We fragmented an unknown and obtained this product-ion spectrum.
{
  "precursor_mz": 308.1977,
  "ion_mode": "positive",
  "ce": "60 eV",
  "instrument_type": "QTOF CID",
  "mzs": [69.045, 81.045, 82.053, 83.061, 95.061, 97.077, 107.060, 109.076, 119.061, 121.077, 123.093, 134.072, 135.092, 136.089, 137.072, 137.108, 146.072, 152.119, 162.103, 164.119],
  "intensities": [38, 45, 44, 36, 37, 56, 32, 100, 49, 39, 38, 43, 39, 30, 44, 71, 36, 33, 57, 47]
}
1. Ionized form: [M+H]+
2. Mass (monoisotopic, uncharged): 307.1896
3. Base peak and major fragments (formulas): 164.119 C9H14N3+, 162.103 C9H12N3+, 137.108 C8H13N2+, 119.061 C7H7N2+, 109.076 C6H9N2+, 97.077 C5H9N2+, 82.053 C4H6N2+, 81.045 C4H5N2+
4. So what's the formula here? C16H25N3O3
5. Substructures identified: amide; imidazole
6. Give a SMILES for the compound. C1(COC(C)C(=O)NC2CCOC2c2nccn2CC)CC1
7. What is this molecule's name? 2-(cyclopropylmethoxy)-N-[(2S,3S)-2-(1-ethyl-1H-imidazol-2-yl)oxolan-3-yl]propanamide
